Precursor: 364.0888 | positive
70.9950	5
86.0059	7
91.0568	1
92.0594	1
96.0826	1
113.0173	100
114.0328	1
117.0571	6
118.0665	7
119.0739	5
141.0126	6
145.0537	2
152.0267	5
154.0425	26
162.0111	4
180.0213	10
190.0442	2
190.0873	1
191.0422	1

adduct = [M+H]+
formula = C17H18ClN3O2S
rdbe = 10
smiles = CC(C)C(=O)Nc1nc(CC(=O)N2CCc3c(Cl)cccc32)cs1
instrument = Bruker timsTOF Pro 2
collision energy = 60 eV
ccs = 191.4
